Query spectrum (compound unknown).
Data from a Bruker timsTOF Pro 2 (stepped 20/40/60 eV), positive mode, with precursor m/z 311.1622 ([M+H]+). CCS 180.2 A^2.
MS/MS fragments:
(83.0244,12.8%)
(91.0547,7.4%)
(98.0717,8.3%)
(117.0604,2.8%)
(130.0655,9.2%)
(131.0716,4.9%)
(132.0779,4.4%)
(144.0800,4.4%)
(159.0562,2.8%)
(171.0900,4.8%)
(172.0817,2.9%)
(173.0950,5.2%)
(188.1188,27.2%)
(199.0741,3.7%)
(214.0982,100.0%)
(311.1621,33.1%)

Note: [M+H]+ assumed; M = 311.1622 - 1.0073 = 310.1549 Da.
Candidates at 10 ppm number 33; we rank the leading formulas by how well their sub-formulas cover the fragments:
C13H19FN6O2 -1.4 ppm, 97%
C14H23N4O2P -3.0 ppm, 97%
C16H18N6O +2.3 ppm, 95%
C15H23ClN4O -3.6 ppm, 93%
C9H23N6O4P +9.9 ppm, 88%
Rather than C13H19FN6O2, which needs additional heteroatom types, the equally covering C16H18N6O is selected (+2.3 ppm, RDBE 11).
Product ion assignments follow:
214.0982 C12H12N3O+, loss of C4H7N3
188.1188 C11H14N3+, loss of C5H5N3O
171.0900 C11H11N2+, loss of C5H8N4O
98.0717 C4H8N3+, loss of C12H11N3O
91.0547 C7H7+, loss of C9H12N6O
Record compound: 1-(1-methyl-1H-pyrazol-4-yl)-3-[1-methyl-3-(2-methylphenyl)-1H-pyrazol-5-yl]urea [C16H18N6O] c1c(NC(=O)Nc2cc(-c3ccccc3C)nn2C)cnn1C
